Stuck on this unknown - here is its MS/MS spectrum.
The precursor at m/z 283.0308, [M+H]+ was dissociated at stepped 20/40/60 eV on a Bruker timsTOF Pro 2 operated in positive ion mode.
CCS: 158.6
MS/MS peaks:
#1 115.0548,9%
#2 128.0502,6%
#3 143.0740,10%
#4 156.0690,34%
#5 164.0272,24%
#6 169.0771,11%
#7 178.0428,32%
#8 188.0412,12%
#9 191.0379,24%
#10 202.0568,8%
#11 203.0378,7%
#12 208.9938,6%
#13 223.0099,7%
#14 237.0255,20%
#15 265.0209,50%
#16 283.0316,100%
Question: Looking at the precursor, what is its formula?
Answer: C12H12ClN2O2S+
Question: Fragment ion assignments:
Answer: 265.0209 C12H10ClN2OS+, 191.0379 C10H8ClN2+, 156.0690 C10H8N2+
Question: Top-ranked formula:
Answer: C12H11ClN2O2S
Question: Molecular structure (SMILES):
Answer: Cc1c(Cl)cccc1-n1ccnc1SCC(=O)O
